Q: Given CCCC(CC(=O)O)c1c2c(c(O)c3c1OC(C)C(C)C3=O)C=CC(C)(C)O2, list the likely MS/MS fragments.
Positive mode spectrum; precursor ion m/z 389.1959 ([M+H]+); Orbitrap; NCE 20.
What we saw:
{"peaks": [[287.1283, 3], [329.1748, 77], [371.1856, 100], [389.1963, 60]]}
